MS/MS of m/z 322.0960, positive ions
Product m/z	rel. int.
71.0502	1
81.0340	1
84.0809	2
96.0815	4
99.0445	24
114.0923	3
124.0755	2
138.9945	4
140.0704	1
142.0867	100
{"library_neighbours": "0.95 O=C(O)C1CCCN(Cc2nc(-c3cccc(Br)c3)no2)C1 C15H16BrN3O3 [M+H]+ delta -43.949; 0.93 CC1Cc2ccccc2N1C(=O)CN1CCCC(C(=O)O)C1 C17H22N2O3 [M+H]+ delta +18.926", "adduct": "[M+H]+", "neutral_mass": "321.0880", "formula": "C15H16ClN3O3", "smiles": "O=C(O)C1CCCN(Cc2noc(-c3cccc(Cl)c3)n2)C1", "name": "1-{[5-(3-chlorophenyl)-1,2,4-oxadiazol-3-yl]methyl}piperidine-3-carboxylic acid", "instrument": "Bruker timsTOF Pro 2", "collision_energy": "40 eV", "ccs": "177.8"}
